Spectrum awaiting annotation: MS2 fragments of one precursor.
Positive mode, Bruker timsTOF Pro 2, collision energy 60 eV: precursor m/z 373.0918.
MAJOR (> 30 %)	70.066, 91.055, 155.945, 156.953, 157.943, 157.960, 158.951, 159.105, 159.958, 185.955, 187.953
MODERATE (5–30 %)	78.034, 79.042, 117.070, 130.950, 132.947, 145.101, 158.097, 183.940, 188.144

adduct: [M+H]+
formula: C19H21BrN2O
smiles: CCC(c1ccccc1)C1CCCN1C(=O)c1cncc(Br)c1
